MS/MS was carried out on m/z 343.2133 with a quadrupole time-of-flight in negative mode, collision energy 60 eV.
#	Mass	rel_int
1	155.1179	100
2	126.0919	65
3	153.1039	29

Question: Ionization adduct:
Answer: [M-H]-
Question: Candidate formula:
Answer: C19H28N4O2
Question: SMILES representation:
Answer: O=C(NCCNC(=O)C1CCCC1)NC1CCN(c2ccccc2)C1
